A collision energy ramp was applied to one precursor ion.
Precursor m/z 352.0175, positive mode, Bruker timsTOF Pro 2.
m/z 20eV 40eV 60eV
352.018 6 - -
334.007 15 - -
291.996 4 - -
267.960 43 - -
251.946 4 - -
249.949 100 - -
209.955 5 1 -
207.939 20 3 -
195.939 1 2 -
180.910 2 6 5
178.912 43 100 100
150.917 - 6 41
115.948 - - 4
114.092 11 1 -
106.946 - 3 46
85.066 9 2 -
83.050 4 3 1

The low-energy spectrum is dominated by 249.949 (C8H6Cl2NO2S+), the high-energy spectrum by 178.912 (C5HCl2OS+).
How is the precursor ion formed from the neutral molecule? [M+H]+. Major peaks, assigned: 334.007 C13H14Cl2NO3S+, 267.960 C8H8Cl2NO3S+, 249.949 C8H6Cl2NO2S+, 207.939 C6H4Cl2NOS+, 178.912 C5HCl2OS+, 150.917 C4HCl2S+, 114.092 C6H12NO+. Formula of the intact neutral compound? C13H15Cl2NO4S. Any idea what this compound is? 3-[1-(2,5-dichlorothiophen-3-yl)-N-(oxan-4-yl)formamido]propanoic acid. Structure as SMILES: O=C(O)CCN(C(=O)c1cc(Cl)sc1Cl)C1CCOCC1.
